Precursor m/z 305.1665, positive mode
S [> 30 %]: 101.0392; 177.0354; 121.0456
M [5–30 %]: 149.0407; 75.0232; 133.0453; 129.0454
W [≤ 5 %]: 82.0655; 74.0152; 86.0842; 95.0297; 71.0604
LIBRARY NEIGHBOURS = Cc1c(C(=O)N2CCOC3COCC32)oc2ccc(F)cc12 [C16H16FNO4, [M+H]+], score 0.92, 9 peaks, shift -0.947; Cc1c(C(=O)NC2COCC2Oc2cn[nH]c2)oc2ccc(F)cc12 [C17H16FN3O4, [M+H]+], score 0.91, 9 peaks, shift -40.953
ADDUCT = [M+H]+
NEUTRAL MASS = 304.1587
CANDIDATE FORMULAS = C19H25ClO (-0.6 ppm), C17H21FN2O2 (+1.7 ppm), C14H22F2N2O3 (-2.1 ppm), C15H26FO3P (-3.7 ppm), C10H18F2N8O (+6.8 ppm); 23 CHNOPSFCl formulas within 10 ppm
FORMULA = C17H21FN2O2
FRAGMENTS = 177.0354 C10H6FO2+; 149.0407 C9H6FO+; 121.0456 C8H6F+
GROUPS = amide; tertiary amine; benzene ring; pyrrolidine; furan; aryl fluoride
SMILES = Cc1c(C(=O)N2CC(C)C(N(C)C)C2)oc2c(F)cccc12
NAME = 1-(7-fluoro-3-methyl-1-benzofuran-2-carbonyl)-N,N,4-trimethylpyrrolidin-3-amine
INSTRUMENT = Bruker timsTOF Pro 2
COLLISION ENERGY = 60 eV
CCS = 176.5
